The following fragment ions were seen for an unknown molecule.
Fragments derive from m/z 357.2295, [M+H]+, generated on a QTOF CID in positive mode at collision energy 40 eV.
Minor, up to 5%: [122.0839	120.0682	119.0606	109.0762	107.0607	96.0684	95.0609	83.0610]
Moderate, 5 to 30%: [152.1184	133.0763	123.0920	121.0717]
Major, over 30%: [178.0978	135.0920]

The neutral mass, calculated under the [M+H]+ assumption, is 357.2295 - 1.0073 = 356.2222 Da.
Accurate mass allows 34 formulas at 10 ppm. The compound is C20H28N4O2 (+2.8 ppm, 9 rings plus double bonds).
Proposed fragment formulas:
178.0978 C9H12N3O+, loss of C11H17NO
152.1184 C8H14N3+, loss of C12H15NO2
135.0920 C8H11N2+, loss of C12H18N2O2
133.0763 C8H9N2+, loss of C12H20N2O2
123.0920 C7H11N2+, loss of C13H18N2O2
We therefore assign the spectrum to CCCOc1cccc(CCNC(=O)N2CCC(c3nccn3C)C2)c1, a compound of formula C20H28N4O2.
